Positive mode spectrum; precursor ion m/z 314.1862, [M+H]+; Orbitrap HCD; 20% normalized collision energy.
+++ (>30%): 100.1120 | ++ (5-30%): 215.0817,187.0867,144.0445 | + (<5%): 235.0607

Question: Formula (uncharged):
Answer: C18H23N3O2
Question: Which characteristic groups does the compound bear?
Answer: amide; pyridine; piperidine
Question: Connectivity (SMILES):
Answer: CC(NC(=O)c1cc2ccccn2c1)C(=O)N1CCCCC1C
